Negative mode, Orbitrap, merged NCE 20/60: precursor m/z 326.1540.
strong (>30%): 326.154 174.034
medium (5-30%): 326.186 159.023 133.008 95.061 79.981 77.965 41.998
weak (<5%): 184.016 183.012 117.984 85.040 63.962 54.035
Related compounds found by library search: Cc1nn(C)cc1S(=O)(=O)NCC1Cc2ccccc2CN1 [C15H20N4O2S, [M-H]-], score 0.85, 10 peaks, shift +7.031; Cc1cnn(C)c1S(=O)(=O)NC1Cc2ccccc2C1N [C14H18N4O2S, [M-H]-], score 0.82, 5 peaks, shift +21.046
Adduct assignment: [M-H]-
Based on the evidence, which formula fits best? C15H25N3O3S
Assign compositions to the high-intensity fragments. 174.034 C5H8N3O2S-; 95.061 C5H7N2-; 41.998 CNO-
Hydrogen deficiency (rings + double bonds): 5
Which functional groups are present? amide; sulfonamide; pyrazole
2D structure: Cc1nn(C)cc1S(=O)(=O)NC(=O)CC1CCC(C)(C)CC1
